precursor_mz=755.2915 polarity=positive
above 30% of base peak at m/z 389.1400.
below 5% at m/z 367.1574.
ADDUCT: [2M+Na]+
FORMULA: C17H20F2N4O3
INSTRUMENT: Bruker timsTOF Pro 2
COLLISION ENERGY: 20 eV
CCS: 261.3
